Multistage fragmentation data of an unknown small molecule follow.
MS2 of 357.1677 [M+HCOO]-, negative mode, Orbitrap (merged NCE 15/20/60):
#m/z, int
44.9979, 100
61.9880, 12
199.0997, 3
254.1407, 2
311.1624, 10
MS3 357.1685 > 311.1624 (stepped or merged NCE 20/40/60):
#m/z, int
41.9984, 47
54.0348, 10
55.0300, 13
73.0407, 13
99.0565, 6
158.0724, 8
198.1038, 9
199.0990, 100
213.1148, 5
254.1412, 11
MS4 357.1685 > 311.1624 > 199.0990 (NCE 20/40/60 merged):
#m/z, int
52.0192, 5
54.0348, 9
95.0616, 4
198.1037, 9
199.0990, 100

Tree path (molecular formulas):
C17H21N6O3- -(CH2O2)-> C16H19N6O- -(C5H8N2O)-> C11H11N4-
- Composition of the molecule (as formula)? C16H20N6O
- Write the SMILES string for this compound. c1(-c2ccncc2)nc(C)c(C)c(N2CC(NC(=O)NC)C2)n1
